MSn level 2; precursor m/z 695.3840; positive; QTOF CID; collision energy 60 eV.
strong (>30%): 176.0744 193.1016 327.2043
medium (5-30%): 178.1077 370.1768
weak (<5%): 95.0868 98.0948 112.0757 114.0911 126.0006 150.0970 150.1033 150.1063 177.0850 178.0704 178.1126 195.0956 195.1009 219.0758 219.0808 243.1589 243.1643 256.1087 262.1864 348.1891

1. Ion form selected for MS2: [2M+H]+
2. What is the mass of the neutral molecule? 347.1879
3. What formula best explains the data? C15H29N3O4S
4. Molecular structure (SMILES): CS(=O)(=O)N1CCC(CNC(=O)NC2CCC(CO)CC2)CC1
